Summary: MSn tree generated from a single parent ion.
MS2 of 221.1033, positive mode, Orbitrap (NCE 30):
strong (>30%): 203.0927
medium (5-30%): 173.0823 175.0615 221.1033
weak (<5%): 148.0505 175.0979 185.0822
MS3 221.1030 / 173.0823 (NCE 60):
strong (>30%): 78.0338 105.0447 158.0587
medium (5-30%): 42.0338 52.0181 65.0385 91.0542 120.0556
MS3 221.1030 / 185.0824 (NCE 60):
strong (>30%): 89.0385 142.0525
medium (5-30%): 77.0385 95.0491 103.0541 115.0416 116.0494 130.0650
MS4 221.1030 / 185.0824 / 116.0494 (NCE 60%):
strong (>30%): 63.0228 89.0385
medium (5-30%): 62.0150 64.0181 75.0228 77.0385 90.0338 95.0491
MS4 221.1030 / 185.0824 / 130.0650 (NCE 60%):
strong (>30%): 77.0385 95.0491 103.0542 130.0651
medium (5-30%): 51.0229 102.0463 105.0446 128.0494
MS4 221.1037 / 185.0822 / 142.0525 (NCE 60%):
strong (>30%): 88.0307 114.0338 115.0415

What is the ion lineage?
C10H13N4O2+, minus CH4O2 gives C9H9N4+
C10H13N4O2+, minus H4O2 gives C10H9N4+, minus CHN3 gives C9H8N+
C10H13N4O2+, minus H4O2 gives C10H9N4+, minus CH3N2 gives C9H6N2+
- What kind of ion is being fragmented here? [M+H]+
- What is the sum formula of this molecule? C10H12N4O2
- Give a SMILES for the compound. n1c(-c2cnn(CC)c2)c(C(=O)O)cn1C
